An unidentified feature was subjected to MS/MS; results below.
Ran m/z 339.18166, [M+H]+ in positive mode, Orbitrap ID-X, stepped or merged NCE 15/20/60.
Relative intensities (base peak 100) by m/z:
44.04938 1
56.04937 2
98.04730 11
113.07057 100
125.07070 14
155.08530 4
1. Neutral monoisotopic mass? 338.1743
2. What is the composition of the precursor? C19H23N4O2+
3. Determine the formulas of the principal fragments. 155.08530 C12H11+; 125.07070 C6H9N2O+; 113.07057 C5H9N2O+; 98.04730 C4H6N2O+
4. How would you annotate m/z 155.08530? C12H11+
5. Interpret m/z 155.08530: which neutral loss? C7H12N4O2
6. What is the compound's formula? C19H22N4O2
7. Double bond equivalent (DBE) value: 11
8. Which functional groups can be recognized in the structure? methoxy, urea, benzene ring, pyrazole
9. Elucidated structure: COc1nn(C)cc1CNC(=O)NC(C)c1cccc2ccccc12
